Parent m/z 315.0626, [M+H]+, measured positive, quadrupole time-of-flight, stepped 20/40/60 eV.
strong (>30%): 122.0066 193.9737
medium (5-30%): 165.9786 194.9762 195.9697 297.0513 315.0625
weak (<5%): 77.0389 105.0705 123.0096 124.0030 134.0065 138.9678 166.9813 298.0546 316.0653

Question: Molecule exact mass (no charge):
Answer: 314.0548
Question: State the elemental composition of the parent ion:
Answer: C16H15N2OS2+
Question: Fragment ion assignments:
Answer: 297.0513 C16H13N2S2+, 193.9737 C8H4NOS2+, 165.9786 C7H4NS2+
Question: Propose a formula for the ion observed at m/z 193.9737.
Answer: C8H4NOS2+
Question: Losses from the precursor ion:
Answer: H2O (water) to 297.0513
Question: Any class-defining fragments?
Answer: 77.0389 = phenyl
Question: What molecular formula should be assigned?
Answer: C16H14N2OS2
Question: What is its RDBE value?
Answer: 11
Question: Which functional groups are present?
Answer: amide, benzene ring, thiophene, thiazole
Question: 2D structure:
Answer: Cc1ccc(C)c(NC(=O)c2csc(-c3cccs3)n2)c1
